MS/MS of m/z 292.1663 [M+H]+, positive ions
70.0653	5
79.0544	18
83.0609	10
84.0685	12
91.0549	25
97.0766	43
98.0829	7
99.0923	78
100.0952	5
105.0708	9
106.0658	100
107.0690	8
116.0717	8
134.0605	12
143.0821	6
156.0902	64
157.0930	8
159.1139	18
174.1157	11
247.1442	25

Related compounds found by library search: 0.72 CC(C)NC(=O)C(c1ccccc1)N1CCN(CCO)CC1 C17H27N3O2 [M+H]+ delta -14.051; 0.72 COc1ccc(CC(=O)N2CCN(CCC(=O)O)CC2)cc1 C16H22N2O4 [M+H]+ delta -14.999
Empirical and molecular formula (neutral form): C15H21N3O3
Give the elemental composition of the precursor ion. C15H22N3O3+
Functional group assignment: ester, amide, methoxy, tertiary amine, benzene ring, piperazine
Candidate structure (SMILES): C1CN(C(C(N)=O)c2ccccc2)CCN1CC(=O)OC
MS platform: Bruker timsTOF Pro 2
CE: 40 eV
CCS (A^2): 168.2
